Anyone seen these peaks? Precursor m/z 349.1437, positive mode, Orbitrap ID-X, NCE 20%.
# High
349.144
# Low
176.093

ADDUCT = [M+H]+
CANDIDATE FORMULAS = C12H24ClF3N4S (+0.6 ppm), C22H20O4 (+0.8 ppm), C15H20N6O2S (-1.2 ppm), C9H19F3N6O5 (-1.4 ppm), C12H21FN6O3S (-4.5 ppm); 38 CHNOPSFCl formulas within 5 ppm
FORMULA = C15H20N6O2S
SMILES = Cc1cnn(-c2cc(N3CCN(S(=O)(=O)C4CC4)CC3)ncn2)c1
